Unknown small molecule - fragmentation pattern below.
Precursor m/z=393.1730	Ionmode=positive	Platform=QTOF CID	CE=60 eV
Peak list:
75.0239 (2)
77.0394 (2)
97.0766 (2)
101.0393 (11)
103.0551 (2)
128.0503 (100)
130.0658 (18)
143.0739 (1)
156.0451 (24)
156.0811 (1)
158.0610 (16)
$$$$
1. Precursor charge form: [M+H]+
2. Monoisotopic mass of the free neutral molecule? 392.1649
3. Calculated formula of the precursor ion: C22H22FN4O2+
4. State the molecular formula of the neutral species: C22H21FN4O2
5. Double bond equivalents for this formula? 14
6. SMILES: c1(C(=O)N2CCN(CC(=O)Nc3ccc(F)cc3)CC2)cnc2ccccc2c1
